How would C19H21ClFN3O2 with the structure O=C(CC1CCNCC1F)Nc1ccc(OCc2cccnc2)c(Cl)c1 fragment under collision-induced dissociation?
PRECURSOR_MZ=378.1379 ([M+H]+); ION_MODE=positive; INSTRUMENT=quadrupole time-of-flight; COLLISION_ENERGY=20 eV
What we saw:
82.066 (18, C5H8N+), 93.057 (3, C6H7N+), 98.060 (2, C5H8NO+), 144.083 (18, C7H11FNO+), 199.087 (12, C12H11N2O+), 235.064 (39), 261.080 (18), 266.083 (5), 277.075 (12, C14H14ClN2O2+), 322.153 (4, C19H20N3O2+), 329.106 (6, C18H18ClN2O2+), 358.132 (100, C19H21ClN3O2+), 378.138 (56, C19H22ClFN3O2+)
